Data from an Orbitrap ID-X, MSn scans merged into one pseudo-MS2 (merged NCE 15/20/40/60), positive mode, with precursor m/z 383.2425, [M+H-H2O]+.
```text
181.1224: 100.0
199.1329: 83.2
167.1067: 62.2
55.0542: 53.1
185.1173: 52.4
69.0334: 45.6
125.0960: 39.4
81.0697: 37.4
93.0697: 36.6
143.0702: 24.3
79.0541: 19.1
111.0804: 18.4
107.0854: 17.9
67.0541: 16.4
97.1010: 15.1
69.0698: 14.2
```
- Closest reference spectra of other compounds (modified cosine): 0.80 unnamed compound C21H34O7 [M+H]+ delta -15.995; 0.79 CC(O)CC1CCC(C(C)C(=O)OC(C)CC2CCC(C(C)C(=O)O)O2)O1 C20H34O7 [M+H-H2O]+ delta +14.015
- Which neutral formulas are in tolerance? C21H36O7 (-0.8 ppm), C17H33ClN8O (-2.0 ppm), C19H36ClF3N2O (-2.6 ppm), C18H36N6S2 (+3.8 ppm); 29 CHNOPSFCl formulas within 5 ppm
- Formula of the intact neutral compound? C21H36O7
- What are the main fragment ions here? 199.1329 C11H19O3+; 181.1224 C11H17O2+; 167.1067 C10H15O2+
- Any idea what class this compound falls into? Organic acids and derivatives > Carboxylic acids and derivatives > Dicarboxylic acids and derivatives
- NP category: Polyketides; Polyethers
- SMILES: CCC(O)CC1CCC(C(C)C(=O)OC(C)CC2CCC(C(C)C(=O)O)O2)O1
- Name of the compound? Bonactin
- Organism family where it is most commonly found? Streptomycetaceae
